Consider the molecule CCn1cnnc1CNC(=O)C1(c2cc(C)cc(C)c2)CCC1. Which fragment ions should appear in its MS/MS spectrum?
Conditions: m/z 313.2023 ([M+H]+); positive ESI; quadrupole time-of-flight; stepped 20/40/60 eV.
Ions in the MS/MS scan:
dominant (30-100%) | 127.0982, 131.0862, 159.1173, 313.2029
intermediate (5-30%) | 91.0547, 98.0717, 129.0704, 144.0939
CCS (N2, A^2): 180.2
